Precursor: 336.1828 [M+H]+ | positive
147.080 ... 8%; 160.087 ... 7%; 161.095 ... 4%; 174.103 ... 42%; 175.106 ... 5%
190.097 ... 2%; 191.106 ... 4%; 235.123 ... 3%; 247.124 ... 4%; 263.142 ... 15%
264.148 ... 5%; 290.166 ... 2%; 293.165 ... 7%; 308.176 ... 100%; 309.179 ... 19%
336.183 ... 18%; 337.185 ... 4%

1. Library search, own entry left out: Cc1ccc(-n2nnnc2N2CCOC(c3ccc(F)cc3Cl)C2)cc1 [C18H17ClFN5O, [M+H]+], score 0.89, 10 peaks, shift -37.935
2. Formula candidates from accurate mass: C13H26ClF4N3 (+1.1 ppm), C19H21N5O (+2.7 ppm), C18H26ClN3O (-2.7 ppm), C19H29NS2 (+4.1 ppm), C14H21F4N5 (+6.6 ppm); 26 CHNOPSFCl formulas within 10 ppm
3. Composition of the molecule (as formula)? C19H21N5O
4. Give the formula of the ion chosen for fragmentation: C19H22N5O+
5. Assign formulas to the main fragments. 161.095 C11H13O+; 147.080 C10H11O+
6. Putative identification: 2-methyl-4-[1-(4-methylphenyl)-1H-1,2,3,4-tetrazol-5-yl]-2-phenylmorpholine
7. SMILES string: c1cc(-n2nnnc2N2CCOC(C)(c3ccccc3)C2)ccc1C
8. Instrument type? Bruker timsTOF Pro 2
9. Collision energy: 20 eV
